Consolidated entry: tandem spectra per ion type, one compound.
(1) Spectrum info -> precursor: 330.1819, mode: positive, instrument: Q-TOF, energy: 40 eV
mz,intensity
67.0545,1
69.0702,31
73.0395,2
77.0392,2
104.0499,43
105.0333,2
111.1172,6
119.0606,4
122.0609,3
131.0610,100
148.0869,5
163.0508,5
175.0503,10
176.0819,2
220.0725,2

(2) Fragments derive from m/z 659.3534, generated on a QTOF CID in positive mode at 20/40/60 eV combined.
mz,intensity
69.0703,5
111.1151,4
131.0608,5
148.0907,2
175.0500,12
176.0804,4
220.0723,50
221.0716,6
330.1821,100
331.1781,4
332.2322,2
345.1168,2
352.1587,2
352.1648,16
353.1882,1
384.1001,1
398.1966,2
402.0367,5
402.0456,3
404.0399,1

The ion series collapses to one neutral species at 329.1746 from 330.1819 as [M+H]+; 329.1731 from 659.3534 as [2M+H]+.
What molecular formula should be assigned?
C18H23N3O3
Which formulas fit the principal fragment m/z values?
from the [M+H]+ precursor, 175.0503 C9H7N2O2+; 163.0508 C8H7N2O2+; 131.0610 C8H7N2+; 111.1172 C8H15+; 69.0702 C5H9+
Can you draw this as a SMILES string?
CC1CCCC(NC(=O)COc2nnc(-c3ccccc3)o2)C1C
